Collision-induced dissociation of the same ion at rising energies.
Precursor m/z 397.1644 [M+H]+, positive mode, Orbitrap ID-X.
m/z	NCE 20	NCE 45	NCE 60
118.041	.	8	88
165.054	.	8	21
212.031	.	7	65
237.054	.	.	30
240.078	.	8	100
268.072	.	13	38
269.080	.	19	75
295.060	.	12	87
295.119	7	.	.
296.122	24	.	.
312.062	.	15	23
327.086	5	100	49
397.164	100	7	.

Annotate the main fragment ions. 327.086 C18H15O6+; 312.062 C17H12O6+; 295.060 C17H11O5+; 269.080 C16H13O4+; 268.072 C16H12O4+; 240.078 C15H12O3+; 237.054 C15H9O3+; 118.041 C8H6O+. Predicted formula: C23H24O6. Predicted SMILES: CCCCCOC(=O)COc1ccc2c(=O)c(-c3ccccc3OC)coc2c1.
